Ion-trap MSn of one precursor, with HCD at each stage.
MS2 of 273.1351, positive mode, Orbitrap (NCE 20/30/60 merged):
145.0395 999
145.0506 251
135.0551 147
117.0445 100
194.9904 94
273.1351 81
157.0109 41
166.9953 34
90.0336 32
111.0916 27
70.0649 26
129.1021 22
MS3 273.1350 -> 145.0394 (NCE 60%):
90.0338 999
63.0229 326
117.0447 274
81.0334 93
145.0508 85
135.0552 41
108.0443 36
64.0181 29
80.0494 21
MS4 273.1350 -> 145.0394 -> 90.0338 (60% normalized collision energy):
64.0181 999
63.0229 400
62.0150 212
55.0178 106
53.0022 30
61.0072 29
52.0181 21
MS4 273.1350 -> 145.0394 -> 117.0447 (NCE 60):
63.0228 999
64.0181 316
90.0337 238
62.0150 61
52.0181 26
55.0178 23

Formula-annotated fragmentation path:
C14H17N4O2+ -(C6H12N2O)-> C8H5N2O+ -(C2HNO)-> C6H4N+
C14H17N4O2+ -(C6H12N2O)-> C8H5N2O+ -(CO)-> C7H5N2+
1. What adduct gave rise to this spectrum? [M+H]+
2. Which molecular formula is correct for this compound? C14H16N4O2
3. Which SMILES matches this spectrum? C(C)(=O)NC1CCN(C(=O)c2ccc3nc[nH]c3c2)C1
